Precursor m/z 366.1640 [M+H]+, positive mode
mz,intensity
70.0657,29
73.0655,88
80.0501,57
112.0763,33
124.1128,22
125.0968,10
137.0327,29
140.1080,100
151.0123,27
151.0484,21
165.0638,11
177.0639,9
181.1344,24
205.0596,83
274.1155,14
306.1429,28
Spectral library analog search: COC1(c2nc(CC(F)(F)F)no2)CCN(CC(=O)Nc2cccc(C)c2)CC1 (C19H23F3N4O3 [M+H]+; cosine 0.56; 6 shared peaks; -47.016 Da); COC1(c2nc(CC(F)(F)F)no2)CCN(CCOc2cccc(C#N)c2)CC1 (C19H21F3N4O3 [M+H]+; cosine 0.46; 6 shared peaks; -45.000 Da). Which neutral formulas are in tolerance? C15H22F3N3O4 (+1.3 ppm), C21H23N3OS (+1.5 ppm), C9H23F3N7O3P (+4.1 ppm); 70 CHNOPSFCl formulas within 10 ppm. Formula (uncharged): C15H22F3N3O4. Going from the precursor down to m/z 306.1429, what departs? C2H4O2. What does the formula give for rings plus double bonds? 5. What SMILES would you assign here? CC(C)(OC)C(=O)N1CCC(OC)(c2nc(CC(F)(F)F)no2)CC1. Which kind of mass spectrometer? Bruker timsTOF Pro 2. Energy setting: 60 eV. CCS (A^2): 181.6.
